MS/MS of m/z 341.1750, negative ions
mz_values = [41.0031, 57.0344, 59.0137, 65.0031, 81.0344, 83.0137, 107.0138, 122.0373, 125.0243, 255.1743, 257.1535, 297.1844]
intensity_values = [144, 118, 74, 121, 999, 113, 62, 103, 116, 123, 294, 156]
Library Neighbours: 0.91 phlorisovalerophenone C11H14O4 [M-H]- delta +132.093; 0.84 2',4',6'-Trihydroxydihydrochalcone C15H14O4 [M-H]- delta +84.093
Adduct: [M-H]-
Formula: C21H26O4
Np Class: Polyketides; Phloroglucinols
Smiles: O=C(CCCCCCCCc1ccccc1)c1c(O)cc(O)cc1O
Name: 9-phenyl-1-(2,4,6-trihydroxyphenyl)nonan-1-one
Reported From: Knema austrosiamensis, Horsfieldia glabra
Instrument: Orbitrap ID-X
Collision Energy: NCE 60
